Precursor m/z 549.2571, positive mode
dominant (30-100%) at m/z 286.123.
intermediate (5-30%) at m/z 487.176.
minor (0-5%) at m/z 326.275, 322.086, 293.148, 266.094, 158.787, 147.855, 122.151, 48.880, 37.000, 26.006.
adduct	[2M+Na]+
formula	C12H19F2NO3
instrument	Bruker timsTOF Pro 2
collision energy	stepped 20/40/60 eV
ccs	218.2
